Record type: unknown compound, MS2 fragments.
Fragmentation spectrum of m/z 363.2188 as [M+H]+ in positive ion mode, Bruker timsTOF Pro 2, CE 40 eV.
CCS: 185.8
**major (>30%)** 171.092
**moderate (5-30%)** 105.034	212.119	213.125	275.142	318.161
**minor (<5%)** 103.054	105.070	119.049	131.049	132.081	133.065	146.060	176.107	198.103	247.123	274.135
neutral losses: C2H7N (dimethylamine or ethylamine) to 318.161
formula: C22H26N4O
smiles: CC(NCc1cccc(-c2cnn(C)c2)c1)c1ccc(C(=O)N(C)C)cc1
name: N,N-dimethyl-4-[1-({[3-(1-methyl-1H-pyrazol-4-yl)phenyl]methyl}amino)ethyl]benzamide
